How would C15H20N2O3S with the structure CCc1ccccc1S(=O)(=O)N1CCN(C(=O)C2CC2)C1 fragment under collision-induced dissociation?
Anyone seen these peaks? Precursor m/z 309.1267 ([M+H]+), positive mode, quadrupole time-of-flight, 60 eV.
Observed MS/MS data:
|m/z (Th)|Int. %|
|:---|:---|
|105.0704|100|
|77.0392|80|
|103.0548|64|
|79.0546|54|
|112.0760|49|
|69.0347|14|
|91.0549|8|
|150.0302|3|
|109.0115|2|
|135.0267|2|
|169.0304|2|
CCS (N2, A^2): 171.1
